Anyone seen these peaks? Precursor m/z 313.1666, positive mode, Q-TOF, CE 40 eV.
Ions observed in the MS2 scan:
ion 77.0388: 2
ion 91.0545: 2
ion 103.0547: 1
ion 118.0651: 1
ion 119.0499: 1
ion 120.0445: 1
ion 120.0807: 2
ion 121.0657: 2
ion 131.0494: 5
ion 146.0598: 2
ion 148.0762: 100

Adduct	[M+H]+
Formula	C17H20N4O2
Smiles	N1CCOc2ccccc2C1C(=O)Nc1cnn(C2CCC2)c1
